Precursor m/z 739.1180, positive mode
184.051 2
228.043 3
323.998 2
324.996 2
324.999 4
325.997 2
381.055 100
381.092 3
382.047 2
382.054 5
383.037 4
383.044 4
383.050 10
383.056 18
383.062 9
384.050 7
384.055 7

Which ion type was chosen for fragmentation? [2M+Na]+. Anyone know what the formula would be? C17H15ClN4OS. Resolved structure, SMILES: O=C(NC1CC1)C(Sc1nc2ncc(Cl)cc2[nH]1)c1ccccc1. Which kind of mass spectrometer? Bruker timsTOF Pro 2. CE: 40 eV. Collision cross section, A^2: 265.5.
